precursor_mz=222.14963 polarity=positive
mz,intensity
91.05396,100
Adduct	[M+H]+
Formula	C13H19NO2
Groups	amide, benzene ring
Smiles	CCC(C)(C)C(=O)N(O)Cc1ccccc1
Name	RIPA-56
Instrument	Orbitrap ID-X
Collision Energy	NCE 30%
